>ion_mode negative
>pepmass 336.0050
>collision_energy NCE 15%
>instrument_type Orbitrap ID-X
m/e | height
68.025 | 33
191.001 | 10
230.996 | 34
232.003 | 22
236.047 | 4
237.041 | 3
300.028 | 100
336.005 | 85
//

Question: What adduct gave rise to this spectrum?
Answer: [M-H]-
Question: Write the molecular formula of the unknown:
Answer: C13H9Cl2N5O2
Question: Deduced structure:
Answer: Cc1onc(-c2c(Cl)cccc2Cl)c1C(=O)Nn1cnnc1
